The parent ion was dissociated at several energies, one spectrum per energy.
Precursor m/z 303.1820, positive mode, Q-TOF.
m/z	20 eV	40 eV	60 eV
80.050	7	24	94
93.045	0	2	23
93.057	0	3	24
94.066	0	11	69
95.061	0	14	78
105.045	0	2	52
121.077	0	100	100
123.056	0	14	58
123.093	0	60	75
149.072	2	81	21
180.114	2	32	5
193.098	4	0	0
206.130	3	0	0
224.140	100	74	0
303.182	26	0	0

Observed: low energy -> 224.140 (C11H18N3O2+) base peak; high energy -> 121.077 (C7H9N2+) base peak.
Determine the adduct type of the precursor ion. [M+H]+
Which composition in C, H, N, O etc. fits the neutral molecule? C16H22N4O2
Suggested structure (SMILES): CC1Cc2c(nn(C)c2C(=O)N(C)Cc2ccc[nH]2)C(C)O1
